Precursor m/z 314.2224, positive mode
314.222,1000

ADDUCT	[M+H]+
FORMULA	C19H27N3O
RDBE	8
INSTRUMENT	Orbitrap ID-X
COLLISION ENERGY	NCE 20
